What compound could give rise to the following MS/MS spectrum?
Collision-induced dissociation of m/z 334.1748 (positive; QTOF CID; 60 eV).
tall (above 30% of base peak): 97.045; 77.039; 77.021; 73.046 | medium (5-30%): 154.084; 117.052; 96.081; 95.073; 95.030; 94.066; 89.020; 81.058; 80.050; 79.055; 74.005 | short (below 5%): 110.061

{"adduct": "[M+H]+", "formula": "C15H22F3N3O2", "smiles": "Cc1noc(C)c1C(C)CNC(=O)N1CC(C)(CC(F)(F)F)C1"}
